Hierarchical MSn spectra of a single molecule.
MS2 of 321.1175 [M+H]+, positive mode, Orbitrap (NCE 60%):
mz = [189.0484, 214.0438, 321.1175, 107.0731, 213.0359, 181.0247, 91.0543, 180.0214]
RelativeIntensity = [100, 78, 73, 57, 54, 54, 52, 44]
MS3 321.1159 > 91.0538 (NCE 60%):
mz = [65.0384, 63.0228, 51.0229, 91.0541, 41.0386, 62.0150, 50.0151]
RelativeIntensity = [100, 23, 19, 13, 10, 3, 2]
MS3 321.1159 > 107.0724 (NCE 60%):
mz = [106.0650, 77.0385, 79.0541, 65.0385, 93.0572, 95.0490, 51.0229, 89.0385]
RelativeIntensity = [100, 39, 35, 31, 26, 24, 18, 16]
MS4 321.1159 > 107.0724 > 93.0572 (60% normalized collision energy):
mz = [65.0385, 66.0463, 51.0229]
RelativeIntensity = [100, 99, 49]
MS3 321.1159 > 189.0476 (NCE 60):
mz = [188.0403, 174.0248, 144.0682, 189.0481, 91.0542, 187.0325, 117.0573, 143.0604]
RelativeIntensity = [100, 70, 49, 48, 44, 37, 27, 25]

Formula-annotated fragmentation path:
C18H17N4S+ -(C11H10N4S)-> C7H7+
C18H17N4S+ -(C11H8N3S)-> C7H9N+ -(CH2)-> C6H7N+
Provide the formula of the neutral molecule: C18H16N4S
Any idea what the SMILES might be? Cc1cc(C)nc2c1sc1c(Nc3cccc(C)c3)ncnc12
